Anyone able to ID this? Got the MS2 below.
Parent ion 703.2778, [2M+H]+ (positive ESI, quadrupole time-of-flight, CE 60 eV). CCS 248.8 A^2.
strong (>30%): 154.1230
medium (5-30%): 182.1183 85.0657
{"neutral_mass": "351.1350", "precursor_ion": "C34H45Cl2N6O6+", "fragments": "182.1183 C10H16NO2+; 154.1230 C9H16NO+; 85.0657 C5H9O+", "formula": "C17H22ClN3O3", "rdbe": "8", "groups": "amide; benzene ring; pyrrolidine; aryl chloride", "smiles": "CC(C)(C)C(=O)N1CCCC1C(=O)Nc1ccc(C(N)=O)c(Cl)c1"}
